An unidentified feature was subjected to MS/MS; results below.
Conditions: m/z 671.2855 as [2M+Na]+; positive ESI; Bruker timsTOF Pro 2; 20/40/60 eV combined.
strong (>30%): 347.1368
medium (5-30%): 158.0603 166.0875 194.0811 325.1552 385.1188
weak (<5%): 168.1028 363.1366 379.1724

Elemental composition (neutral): C19H20N2O3. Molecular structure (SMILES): c1(OC)ccc(N(C)C(=O)c2c(C)[nH]c3ccccc23)cc1OC. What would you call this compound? N-(3,4-dimethoxyphenyl)-N,2-dimethyl-1H-indole-3-carboxamide.
